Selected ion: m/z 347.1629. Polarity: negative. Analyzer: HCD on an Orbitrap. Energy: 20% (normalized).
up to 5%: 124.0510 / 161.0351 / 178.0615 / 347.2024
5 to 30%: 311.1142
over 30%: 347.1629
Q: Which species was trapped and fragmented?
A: [M-H]-
Q: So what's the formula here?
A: C16H21FN6O2
Q: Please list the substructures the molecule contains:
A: amide; piperazine; imidazole; pyrimidine; aryl fluoride
Q: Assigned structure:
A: O=C(c1cn(C)cn1)N1CCN(c2nc(C(C)C)c(F)c(=O)[nH]2)CC1
